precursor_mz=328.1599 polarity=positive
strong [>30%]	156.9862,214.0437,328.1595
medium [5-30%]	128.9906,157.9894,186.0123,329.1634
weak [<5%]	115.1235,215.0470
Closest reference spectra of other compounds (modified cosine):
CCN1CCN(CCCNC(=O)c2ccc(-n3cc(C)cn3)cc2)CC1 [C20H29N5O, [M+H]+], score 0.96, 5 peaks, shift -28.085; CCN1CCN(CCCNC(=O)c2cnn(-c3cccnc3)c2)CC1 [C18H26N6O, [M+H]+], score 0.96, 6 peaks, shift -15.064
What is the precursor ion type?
[M+H]+
Q: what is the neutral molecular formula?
C16H23ClFN3O
Write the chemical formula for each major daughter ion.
214.0437 C10H10ClFNO+, 186.0123 C8H6ClFNO+, 156.9862 C7H3ClFO+, 128.9906 C6H3ClF+
Top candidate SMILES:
CCN1CCN(CCCNC(=O)c2cc(Cl)ccc2F)CC1
MS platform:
Bruker timsTOF Pro 2
Energy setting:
20/40/60 eV combined
Collision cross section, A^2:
177.2
